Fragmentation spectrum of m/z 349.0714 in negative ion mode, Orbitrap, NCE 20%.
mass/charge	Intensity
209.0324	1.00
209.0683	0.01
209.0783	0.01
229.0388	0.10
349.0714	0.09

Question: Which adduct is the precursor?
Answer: [M-H]-
Question: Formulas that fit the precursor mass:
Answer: C8H14F4N6O3S (+0.7 ppm), C16H10F4N4O (-1.1 ppm), C14H23O4PS2 (+3.3 ppm), C21H18OS2 (-3.5 ppm); 61 CHNOPSFCl formulas within 5 ppm
Question: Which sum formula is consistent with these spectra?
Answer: C16H10F4N4O
Question: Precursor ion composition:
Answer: C16H9F4N4O-
Question: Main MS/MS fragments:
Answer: 229.0388 C10H5F4N2-; 209.0324 C10H4F3N2-
Question: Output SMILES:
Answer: O=C(Nc1ccncc1)c1cnn(-c2ccccc2F)c1C(F)(F)F
